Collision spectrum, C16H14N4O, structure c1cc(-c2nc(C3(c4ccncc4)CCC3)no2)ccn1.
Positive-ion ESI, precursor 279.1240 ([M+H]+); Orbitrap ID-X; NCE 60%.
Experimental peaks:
LOW ABUNDANCE (up to 5%) | 80.0493	96.0443	107.0364	117.0572
LESS ABUNDANT (5 to 30%) | 78.0337	93.0572	104.0493	106.0286	119.0602	131.0603	145.0634	148.0504	251.0928
ABUNDANT (over 30%) | 79.0415	105.0446	147.0552
